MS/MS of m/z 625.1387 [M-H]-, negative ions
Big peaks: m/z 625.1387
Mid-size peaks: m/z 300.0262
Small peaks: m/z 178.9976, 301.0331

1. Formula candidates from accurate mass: C15H34Cl2F2N8O10S (-0.6 ppm), C24H25ClF2N8O8 (+1.2 ppm), C27H30O17 (-3.7 ppm); 559 CHNOPSFCl formulas within 5 ppm
2. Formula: C27H30O17
3. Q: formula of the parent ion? C27H29O17-
4. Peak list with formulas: 301.0331 C15H9O7-; 300.0262 C15H8O7-
5. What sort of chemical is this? Flavonoid glycosides
6. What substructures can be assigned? phenol, alcohol, glycoside, benzene ring
7. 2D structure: c1(-c2ccc(O)c(O)c2)oc2cc(O)cc(O)c2c(=O)c1OC1OC(CO)C(O)C(O)C1OC1OC(CO)C(O)C(O)C1O
8. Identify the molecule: Baimaside
9. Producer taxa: Equisetum arvense, Warburgia stuhlmannii, Thevetia peruviana, Ranunculus peltatus, among others
10. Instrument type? Orbitrap ID-X
11. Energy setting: NCE 20%
